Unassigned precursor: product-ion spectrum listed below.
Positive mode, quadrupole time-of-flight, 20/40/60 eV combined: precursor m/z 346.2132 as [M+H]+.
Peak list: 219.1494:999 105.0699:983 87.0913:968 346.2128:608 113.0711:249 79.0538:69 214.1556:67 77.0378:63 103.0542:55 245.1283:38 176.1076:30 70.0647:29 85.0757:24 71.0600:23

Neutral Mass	345.2052
Precursor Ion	C19H28N3O3+
Formula	C19H27N3O3
Smiles	Cc1ccc(CC(=O)N2CCN(C(=O)NCC3CCCO3)CC2)cc1
